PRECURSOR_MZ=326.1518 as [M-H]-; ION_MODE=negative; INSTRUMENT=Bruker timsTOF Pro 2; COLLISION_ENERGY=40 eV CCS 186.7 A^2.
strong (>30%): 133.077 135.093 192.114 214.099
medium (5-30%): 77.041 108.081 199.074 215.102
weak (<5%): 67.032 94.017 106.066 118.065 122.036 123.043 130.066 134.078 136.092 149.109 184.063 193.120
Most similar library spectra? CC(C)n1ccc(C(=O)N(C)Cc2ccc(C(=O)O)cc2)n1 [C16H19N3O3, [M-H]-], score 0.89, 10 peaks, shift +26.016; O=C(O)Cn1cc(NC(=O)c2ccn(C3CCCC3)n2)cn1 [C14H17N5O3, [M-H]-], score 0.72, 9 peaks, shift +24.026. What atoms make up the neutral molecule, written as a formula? C18H21N3O3. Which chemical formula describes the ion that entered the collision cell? C18H20N3O3-. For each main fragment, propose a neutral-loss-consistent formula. 214.099 C12H12N3O-, 192.114 C10H14N3O-, 135.093 C8H11N2-. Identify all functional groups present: carboxylic acid; amide; benzene ring; pyrazole. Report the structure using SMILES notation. CN(Cc1ccc(C(=O)O)cc1)C(=O)c1ccn(C2CCCC2)n1. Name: 4-{[1-(1-cyclopentyl-1H-pyrazol-3-yl)-N-methylformamido]methyl}benzoic acid.
